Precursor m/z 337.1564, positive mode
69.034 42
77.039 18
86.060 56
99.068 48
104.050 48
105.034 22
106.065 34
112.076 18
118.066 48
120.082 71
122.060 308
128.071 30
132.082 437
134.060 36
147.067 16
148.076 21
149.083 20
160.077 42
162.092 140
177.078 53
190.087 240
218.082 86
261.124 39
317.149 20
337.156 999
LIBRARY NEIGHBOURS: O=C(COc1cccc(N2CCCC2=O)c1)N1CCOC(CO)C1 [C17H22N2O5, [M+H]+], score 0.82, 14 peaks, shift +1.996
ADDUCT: [M+H]+
CANDIDATE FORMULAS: C17H21FN2O4 (+1.7 ppm), C18H17FN6 (-2.2 ppm), C10H18F2N8O3 (+6.3 ppm), C16H24F3O2P (+7.5 ppm); 51 CHNOPSFCl formulas within 10 ppm
FORMULA: C17H21FN2O4
FRAGMENTS: 162.092 C10H12NO+; 132.082 C6H11FNO+; 122.060 C7H8NO+
RDBE: 8
SMILES: O=C(COc1cccc(N2CCCC2=O)c1)N1CCOC(CF)C1
INSTRUMENT: Bruker timsTOF Pro 2
COLLISION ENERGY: 20/40/60 eV combined
CCS: 173.1
